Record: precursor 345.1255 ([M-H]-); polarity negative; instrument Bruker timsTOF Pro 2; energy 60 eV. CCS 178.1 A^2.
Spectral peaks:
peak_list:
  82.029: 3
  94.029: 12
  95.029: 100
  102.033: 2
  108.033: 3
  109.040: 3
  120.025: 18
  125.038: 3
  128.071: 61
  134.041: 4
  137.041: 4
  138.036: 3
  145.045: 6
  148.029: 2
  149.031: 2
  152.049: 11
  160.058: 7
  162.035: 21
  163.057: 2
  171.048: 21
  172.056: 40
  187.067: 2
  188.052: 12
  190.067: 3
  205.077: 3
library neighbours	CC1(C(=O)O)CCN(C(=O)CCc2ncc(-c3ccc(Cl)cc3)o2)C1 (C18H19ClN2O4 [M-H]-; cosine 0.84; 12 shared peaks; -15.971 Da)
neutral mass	346.1329
formula	C18H19FN2O4
precursor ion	C18H18FN2O4-
smiles	CC1(C(=O)O)CCN(C(=O)CCc2ncc(-c3ccc(F)cc3)o2)C1
name	1-{3-[5-(4-fluorophenyl)-1,3-oxazol-2-yl]propanoyl}-3-methylpyrrolidine-3-carboxylic acid
